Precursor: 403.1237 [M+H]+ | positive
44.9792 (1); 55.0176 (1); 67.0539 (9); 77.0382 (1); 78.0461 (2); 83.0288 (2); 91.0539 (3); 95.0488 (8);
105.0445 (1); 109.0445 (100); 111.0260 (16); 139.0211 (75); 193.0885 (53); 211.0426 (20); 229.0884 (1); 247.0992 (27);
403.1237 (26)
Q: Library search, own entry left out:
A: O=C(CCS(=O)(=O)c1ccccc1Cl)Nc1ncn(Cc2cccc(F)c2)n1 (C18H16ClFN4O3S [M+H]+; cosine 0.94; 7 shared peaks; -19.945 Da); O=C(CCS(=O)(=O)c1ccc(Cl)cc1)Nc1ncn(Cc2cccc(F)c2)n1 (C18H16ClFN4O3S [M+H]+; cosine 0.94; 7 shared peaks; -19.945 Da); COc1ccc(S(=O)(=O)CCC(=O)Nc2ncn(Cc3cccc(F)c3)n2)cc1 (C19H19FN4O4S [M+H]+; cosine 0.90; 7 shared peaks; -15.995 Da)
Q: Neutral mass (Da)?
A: 402.1162
Q: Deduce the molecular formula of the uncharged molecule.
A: C19H19FN4O3S
Q: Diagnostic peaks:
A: 109.0445 = fluorobenzyl; 91.0539 = benzyl/tropylium
Q: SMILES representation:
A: Cc1ccc(S(=O)(=O)CCC(=O)Nc2ncn(Cc3cccc(F)c3)n2)cc1
Q: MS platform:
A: Orbitrap ID-X
Q: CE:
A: stepped or merged NCE 15/20/30/60
